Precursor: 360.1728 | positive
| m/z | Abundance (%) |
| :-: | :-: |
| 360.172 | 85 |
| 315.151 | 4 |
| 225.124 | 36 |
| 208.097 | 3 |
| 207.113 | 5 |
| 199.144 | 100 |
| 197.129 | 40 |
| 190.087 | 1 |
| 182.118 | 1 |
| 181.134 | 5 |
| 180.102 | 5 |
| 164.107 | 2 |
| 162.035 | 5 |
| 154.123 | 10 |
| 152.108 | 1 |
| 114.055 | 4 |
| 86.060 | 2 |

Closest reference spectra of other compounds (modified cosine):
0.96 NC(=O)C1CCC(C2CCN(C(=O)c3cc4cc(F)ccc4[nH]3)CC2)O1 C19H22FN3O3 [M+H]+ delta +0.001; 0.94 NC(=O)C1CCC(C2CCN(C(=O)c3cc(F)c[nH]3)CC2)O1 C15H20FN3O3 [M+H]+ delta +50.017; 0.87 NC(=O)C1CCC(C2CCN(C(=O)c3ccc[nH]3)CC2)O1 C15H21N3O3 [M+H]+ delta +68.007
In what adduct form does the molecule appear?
[M+H]+
Neutral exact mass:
359.1645
Which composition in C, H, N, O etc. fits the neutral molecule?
C19H22FN3O3
Which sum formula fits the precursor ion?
C19H23FN3O3+
Which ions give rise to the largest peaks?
225.124 C11H17N2O3+; 199.144 C10H19N2O2+; 197.129 C10H17N2O2+; 180.102 C10H14NO2+; 154.123 C9H16NO+
Connectivity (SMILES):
NC(=O)C1CCC(C2CCN(C(=O)c3cc4c(F)cccc4[nH]3)CC2)O1
What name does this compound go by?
(2R,5S)-5-[1-(4-fluoro-1H-indole-2-carbonyl)piperidin-4-yl]oxolane-2-carboxamide
Instrument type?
Bruker timsTOF Pro 2
Collision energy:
20 eV
CCS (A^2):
182.8
